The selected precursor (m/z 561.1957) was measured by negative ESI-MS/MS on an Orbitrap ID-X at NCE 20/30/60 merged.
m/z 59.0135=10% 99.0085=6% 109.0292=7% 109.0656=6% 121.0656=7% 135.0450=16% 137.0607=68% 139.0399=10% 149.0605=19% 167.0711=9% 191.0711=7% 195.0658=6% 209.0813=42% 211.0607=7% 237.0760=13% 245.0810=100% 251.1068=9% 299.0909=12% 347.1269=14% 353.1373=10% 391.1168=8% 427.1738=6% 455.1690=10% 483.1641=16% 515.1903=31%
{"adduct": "[M+HCOO]-", "formula": "C27H32O10", "precursor_ion": "C28H33O12-", "neutral_losses": "CH2O2 (formic acid from the adduct) to 515.1903", "smiles": "COC(=O)C(O)C1C2(C)CC3(O)C(C(=O)C2O)C24OC25CC(=O)OC(c2ccoc2)C5(C)CCC4C13C"}
